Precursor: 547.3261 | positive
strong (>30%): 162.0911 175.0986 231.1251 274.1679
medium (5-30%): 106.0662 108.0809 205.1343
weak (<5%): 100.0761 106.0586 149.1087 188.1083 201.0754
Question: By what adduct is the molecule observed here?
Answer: [2M+H]+
Question: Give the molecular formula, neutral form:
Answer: C14H19N5O
Question: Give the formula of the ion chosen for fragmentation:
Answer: C28H39N10O2+
Question: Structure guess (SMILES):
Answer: CC(N)C(C)C(=O)Nc1cccc(Cn2cncn2)c1
Question: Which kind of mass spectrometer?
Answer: Bruker timsTOF Pro 2
Question: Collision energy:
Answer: 40 eV
Question: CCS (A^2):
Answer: 228.1
